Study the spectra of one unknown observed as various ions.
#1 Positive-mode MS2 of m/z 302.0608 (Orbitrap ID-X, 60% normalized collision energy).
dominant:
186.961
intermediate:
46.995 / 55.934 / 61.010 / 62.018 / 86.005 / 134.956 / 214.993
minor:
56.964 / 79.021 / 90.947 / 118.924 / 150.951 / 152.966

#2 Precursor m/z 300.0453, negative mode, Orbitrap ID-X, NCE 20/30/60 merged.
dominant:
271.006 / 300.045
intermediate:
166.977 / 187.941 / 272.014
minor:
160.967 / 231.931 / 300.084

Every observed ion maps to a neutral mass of 301.0535 from 302.0608 as [M+H]+; 301.0526 from 300.0453 as [M-H]-.
1. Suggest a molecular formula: C13H16ClNO3S
2. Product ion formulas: from the [M+H]+ precursor, 214.993 C9H8ClO2S+, 186.961 C7H4ClO2S+, 86.005 C3H4NS+, 46.995 CH3S+
3. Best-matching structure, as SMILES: CCOc1cc(C(=S)N2CCOCC2)cc(Cl)c1O
4. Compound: 2-chloro-6-ethoxy-4-(4-morpholinylcarbothioyl)phenol
